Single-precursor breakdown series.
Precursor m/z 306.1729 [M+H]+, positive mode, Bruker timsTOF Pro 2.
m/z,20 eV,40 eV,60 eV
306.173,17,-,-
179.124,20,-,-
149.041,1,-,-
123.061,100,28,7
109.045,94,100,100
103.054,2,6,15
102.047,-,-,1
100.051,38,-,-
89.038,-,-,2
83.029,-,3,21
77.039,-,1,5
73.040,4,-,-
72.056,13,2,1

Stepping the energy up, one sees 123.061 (C8H8F+) lose its lead to 109.045 (C7H6F+).
Q: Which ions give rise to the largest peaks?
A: 179.124 C12H16F+, 123.061 C8H8F+, 109.045 C7H6F+, 103.054 C8H7+
Q: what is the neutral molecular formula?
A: C15H20FN5O
Q: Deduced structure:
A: CC(C)(C)CC(NC(=O)Cn1cnnn1)c1ccc(F)cc1
